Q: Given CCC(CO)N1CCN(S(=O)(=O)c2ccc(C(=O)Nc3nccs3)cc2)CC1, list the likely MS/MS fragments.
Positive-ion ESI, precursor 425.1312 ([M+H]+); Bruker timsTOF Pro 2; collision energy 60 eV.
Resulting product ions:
mz, INTENSITY
72.081, 5
77.039, 7
83.061, 9
84.068, 5
84.080, 6
85.076, 13
98.097, 16
105.034, 27
127.123, 100
129.102, 3
189.103, 10
203.028, 4
Ion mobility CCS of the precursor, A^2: 208.3
